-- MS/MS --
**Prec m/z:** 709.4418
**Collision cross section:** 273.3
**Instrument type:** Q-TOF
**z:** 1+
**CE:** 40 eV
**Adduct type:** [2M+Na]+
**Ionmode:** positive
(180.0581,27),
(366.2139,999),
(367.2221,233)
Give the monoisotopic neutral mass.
343.2260
Which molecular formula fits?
C20H29N3O2
Deduced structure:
CC1CC(N(C)C(=O)CNC(=O)C2CC2)CCN1Cc1ccccc1
